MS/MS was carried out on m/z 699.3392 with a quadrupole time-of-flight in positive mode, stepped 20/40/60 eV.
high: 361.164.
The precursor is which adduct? [2M+Na]+
Exact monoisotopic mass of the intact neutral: 338.1743
Formula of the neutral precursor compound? C19H22N4O2
